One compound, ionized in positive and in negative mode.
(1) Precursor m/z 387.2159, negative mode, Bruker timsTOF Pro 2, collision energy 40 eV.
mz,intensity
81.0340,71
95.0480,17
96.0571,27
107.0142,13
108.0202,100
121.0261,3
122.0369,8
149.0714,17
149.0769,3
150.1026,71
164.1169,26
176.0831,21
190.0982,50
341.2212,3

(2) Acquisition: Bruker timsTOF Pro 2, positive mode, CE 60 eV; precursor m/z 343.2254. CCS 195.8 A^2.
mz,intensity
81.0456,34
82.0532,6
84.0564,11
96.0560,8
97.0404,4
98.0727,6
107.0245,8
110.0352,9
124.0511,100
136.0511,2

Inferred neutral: 342.2177 from 387.2159 as [M+HCOO]-; 342.2181 from 343.2254 as [M+H]+
Based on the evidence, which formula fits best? C18H26N6O. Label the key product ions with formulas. from the [M+HCOO]- precursor, 190.0982 C10H12N3O-, 176.0831 C9H10N3O-, 150.1026 C8H12N3-, 108.0202 C4H2N3O-, 96.0571 C4H6N3-. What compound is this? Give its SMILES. Cc1c(NC(=O)Nc2cnn(C(C)C3CC3)c2)cnn1C1CCCC1.
